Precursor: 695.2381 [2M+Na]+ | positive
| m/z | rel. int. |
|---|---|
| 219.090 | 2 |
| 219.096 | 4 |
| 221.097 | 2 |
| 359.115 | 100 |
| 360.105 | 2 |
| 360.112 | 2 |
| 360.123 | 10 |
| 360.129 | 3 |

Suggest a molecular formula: C15H20N4O3S. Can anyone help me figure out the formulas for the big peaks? 359.115 C15H20N4NaO3S+. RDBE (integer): 8. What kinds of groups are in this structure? amide; imide; urea; thiazole. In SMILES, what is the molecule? Cc1nc2c(s1)CCCC2CN(C)C(=O)CC1NC(=O)NC1=O. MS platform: Bruker timsTOF Pro 2. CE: stepped 20/40/60 eV. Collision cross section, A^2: 241.2.
